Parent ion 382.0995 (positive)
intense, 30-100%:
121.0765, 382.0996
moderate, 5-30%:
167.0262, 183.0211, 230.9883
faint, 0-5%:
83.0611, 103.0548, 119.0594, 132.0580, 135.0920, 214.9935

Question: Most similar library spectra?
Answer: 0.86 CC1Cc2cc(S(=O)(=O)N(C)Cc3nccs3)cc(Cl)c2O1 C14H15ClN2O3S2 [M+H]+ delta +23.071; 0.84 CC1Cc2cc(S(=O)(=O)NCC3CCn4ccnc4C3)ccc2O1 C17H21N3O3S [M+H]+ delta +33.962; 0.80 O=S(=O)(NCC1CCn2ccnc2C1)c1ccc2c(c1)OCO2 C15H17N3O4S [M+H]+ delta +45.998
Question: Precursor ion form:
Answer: [M+H]+
Question: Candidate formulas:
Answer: C17H20ClN3O3S (+2.2 ppm), C13H13F2N9OS (-2.5 ppm), C26H11N3O (+5.3 ppm), C10H19N7O5S2 (+8.7 ppm), C11H25ClFN3O4S2 (-9.7 ppm); 152 CHNOPSFCl formulas within 10 ppm
Question: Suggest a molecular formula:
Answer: C17H20ClN3O3S
Question: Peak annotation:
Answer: 230.9883 C9H8ClO3S+; 167.0262 C9H8ClO+; 121.0765 C7H9N2+
Question: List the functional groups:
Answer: sulfonamide, benzene ring, imidazole, aryl chloride
Question: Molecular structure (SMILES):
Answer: CC1Cc2cc(S(=O)(=O)NCC3CCn4ccnc4C3)cc(Cl)c2O1
Question: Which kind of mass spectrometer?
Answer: Bruker timsTOF Pro 2
Question: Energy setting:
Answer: 20/40/60 eV combined
Question: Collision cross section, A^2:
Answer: 190.8
